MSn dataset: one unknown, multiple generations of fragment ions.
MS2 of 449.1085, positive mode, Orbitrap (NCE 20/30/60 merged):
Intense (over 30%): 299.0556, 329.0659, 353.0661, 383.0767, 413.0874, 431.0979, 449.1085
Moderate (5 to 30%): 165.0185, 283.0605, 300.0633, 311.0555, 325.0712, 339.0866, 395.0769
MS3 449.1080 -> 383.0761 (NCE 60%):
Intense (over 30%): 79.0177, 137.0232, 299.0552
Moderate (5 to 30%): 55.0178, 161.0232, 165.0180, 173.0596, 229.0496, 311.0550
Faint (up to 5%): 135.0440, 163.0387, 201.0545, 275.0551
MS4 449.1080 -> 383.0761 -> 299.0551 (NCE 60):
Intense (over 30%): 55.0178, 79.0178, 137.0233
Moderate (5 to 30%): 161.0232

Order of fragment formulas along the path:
C21H21O11+ -(CH6O3)-> C20H15O8+ -(C4H4O2)-> C16H11O6+
Q: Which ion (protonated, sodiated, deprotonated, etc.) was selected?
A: [M+H]+
Q: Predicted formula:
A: C21H20O11
Q: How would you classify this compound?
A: Phenylpropanoids and polyketides > Flavonoids > Flavonoid glycosides
Q: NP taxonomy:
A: Shikimates and Phenylpropanoids > Flavonoids
Q: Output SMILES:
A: O=c1cc(-c2ccc(O)c(O)c2)oc2c(C3OC(CO)C(O)C(O)C3O)c(O)cc(O)c12
Q: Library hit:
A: Orientin
Q: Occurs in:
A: Passiflora incarnata, Vitex polygama, among others
